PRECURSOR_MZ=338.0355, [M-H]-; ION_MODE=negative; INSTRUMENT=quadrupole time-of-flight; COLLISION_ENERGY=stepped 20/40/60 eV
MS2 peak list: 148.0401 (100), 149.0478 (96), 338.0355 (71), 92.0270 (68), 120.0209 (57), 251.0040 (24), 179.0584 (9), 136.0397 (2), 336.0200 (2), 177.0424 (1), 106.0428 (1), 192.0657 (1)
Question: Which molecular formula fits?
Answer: C16H15Cl2NO3
Question: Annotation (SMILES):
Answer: O=C(NCCO)c1ccc(OCc2ccc(Cl)c(Cl)c2)cc1
